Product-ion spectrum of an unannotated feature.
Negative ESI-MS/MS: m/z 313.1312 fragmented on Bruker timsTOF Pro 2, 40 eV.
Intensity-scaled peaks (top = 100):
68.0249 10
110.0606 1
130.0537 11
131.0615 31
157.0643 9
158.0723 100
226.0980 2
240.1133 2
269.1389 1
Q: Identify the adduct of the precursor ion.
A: [M-H]-
Q: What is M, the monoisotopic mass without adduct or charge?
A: 314.1379
Q: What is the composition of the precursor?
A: C16H17N4O3-
Q: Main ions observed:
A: 158.0723 C9H8N3-; 68.0249 C2H2N3-
Q: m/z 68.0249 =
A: C2H2N3-
Q: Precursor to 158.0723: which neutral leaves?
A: C7H9NO3
Q: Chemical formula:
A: C16H18N4O3
Q: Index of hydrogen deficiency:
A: 10
Q: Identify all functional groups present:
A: carboxylic acid, amide, benzene ring
Q: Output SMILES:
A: Cc1cc(-n2cncn2)ccc1C(=O)NC1(C(=O)O)CCCC1
